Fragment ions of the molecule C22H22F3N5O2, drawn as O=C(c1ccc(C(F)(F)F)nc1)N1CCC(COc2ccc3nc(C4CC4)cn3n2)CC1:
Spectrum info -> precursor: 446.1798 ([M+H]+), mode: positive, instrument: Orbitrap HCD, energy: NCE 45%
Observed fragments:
349.090/100 271.106/36 [C13H14F3N2O+] 176.082/94 [C9H10N3O+] 174.016/71 [C7H3F3NO+] 148.050/4 [C7H6N3O+] 98.096/30 [C6H12N+]
